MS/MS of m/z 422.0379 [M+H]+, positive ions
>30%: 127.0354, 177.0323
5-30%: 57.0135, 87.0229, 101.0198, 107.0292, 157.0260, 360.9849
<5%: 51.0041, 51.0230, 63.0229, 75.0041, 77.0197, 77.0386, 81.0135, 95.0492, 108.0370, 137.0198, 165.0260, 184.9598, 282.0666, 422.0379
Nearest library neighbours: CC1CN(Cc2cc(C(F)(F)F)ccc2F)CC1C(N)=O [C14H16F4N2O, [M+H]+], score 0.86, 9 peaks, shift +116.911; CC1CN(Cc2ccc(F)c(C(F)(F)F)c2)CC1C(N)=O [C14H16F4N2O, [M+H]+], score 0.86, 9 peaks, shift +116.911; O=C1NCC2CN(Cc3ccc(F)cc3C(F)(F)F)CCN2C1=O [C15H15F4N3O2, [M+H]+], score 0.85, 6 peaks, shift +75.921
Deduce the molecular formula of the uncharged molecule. C17H16BrF4NO2
Interpreted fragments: 360.9849 C15H10BrF4O+; 177.0323 C8H5F4+; 157.0260 C8H4F3+; 127.0354 C7H5F2+; 107.0292 C7H4F+
Functional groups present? alcohol, secondary amine, benzene ring, trifluoromethyl, aryl fluoride, aryl bromide
Canonical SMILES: OCCNCc1cc(Br)ccc1OCc1ccc(F)c(C(F)(F)F)c1
Name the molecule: USP25/28 inhibitor AZ1
Instrument: Orbitrap ID-X, MSn scans merged into one pseudo-MS2
Which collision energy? stepped or merged NCE 20/30/40/60
